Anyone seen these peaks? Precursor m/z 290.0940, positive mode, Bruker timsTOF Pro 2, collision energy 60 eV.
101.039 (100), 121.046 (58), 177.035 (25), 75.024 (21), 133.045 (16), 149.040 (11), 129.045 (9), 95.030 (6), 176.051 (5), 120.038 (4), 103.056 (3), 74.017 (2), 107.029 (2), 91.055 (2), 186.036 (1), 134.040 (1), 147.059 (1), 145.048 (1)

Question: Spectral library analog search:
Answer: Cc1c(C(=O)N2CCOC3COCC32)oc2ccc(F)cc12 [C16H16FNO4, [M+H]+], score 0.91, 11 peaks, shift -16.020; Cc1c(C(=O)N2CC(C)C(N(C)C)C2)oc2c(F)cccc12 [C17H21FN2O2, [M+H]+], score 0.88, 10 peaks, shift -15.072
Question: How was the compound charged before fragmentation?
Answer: [M+H]+
Question: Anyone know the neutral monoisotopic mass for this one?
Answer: 289.0863
Question: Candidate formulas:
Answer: C14H12FN3O3 (+1.6 ppm), C7H20N3O5PS (+2.1 ppm), C9H12F5N3O2 (+6.1 ppm), C10H18ClF2NO4 (-8.7 ppm); 42 CHNOPSFCl formulas within 10 ppm
Question: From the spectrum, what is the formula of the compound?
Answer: C14H12FN3O3
Question: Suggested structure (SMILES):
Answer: CCc1nonc1NC(=O)c1oc2ccc(F)cc2c1C
